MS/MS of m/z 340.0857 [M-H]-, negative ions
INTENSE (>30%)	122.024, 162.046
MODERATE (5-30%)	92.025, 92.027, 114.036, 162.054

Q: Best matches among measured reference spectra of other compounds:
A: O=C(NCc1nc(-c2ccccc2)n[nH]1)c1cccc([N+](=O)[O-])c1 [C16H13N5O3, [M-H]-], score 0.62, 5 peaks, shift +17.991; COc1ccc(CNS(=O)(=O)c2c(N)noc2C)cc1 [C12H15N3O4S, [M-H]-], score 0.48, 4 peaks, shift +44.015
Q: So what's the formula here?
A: C16H12FN5O3
Q: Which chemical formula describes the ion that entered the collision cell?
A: C16H11FN5O3-
Q: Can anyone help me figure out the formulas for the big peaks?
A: 162.046 C8H5FN3-; 122.024 C6H4NO2-
Q: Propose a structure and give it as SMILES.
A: c1([N+](=O)[O-])ccc(C(=O)NCc2nc(-c3ccc(F)cc3)n[nH]2)cc1
Q: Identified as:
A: N-{[3-(4-fluorophenyl)-1H-1,2,4-triazol-5-yl]methyl}-4-nitrobenzamide
Q: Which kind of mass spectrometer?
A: Bruker timsTOF Pro 2
Q: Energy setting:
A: 60 eV
Q: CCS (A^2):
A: 182.1
